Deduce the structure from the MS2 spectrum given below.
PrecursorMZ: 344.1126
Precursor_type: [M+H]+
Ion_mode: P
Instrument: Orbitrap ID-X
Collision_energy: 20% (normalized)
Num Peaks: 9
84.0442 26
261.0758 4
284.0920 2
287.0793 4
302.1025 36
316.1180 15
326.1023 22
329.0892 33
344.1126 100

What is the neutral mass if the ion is [M+H]+? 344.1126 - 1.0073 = 343.1053 Da.
Got 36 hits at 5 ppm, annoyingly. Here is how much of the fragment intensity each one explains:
C18H17NO6 -0.8 ppm, 100%
C10H21N3O8S +1.1 ppm, 100%
C13H18ClN5O4 +1.7 ppm, 100%
C11H17N7O4S -2.8 ppm, 100%
Equal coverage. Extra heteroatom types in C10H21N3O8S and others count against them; C18H17NO6 stands (-0.8 ppm, RDBE 11).
With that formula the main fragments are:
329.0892 C17H15NO6+, loss of a methyl radical (CH3)
326.1023 C18H16NO5+, loss of water (H2O)
316.1180 C17H18NO5+, loss of carbon monoxide (CO)
302.1025 C16H16NO5+, loss of C2H2O
287.0793 C15H13NO5+, loss of C3H5O
261.0758 C14H13O5+, loss of C4H5NO
84.0442 C4H6NO+, loss of C14H12O5
What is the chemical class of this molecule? Benzene and substituted derivatives
What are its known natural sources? Dolichousnea longissima
The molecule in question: Usenamine A (C18H17NO6), SMILES CC(=O)c1c(O)c(C)c(O)c2c1OC1=CC(=O)C(=C(C)N)C(=O)C12C.
